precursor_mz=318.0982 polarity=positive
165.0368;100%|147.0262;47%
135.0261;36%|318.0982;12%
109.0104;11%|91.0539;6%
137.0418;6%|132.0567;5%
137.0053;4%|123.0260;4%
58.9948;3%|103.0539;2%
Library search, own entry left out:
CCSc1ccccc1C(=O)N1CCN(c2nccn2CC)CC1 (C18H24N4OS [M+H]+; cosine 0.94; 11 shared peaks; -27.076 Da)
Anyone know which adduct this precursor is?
[M+H]+
Molecular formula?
C17H19NOS2
DBE:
9
What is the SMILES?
CCSc1ccccc1C(=O)NCC1(c2ccsc2)CC1
Name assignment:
2-(ethylsulfanyl)-N-{[1-(thiophen-3-yl)cyclopropyl]methyl}benzamide
Instrument:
Orbitrap ID-X
Which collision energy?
stepped or merged NCE 15/20/60
